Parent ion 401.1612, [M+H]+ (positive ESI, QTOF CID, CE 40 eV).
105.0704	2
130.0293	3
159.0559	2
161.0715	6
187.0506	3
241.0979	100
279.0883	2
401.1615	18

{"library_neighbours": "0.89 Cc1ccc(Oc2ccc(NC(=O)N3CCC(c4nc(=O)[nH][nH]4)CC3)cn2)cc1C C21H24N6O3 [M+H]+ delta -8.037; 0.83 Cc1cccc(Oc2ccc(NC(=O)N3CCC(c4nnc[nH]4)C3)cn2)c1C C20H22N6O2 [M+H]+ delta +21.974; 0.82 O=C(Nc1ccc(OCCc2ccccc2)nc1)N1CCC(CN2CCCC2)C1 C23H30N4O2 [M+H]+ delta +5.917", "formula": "C23H20N4O3", "precursor_ion": "C23H21N4O3+", "fragments": "241.0979 C14H13N2O2+; 187.0506 C10H7N2O2+; 161.0715 C9H9N2O+", "name": "N-[6-(3,4-dimethylphenoxy)pyridin-3-yl]-3-methyl-4-oxo-3,4-dihydrophthalazine-1-carboxamide", "smiles": "Cc1ccc(Oc2ccc(NC(=O)c3nn(C)c(=O)c4ccccc34)cn2)cc1C"}
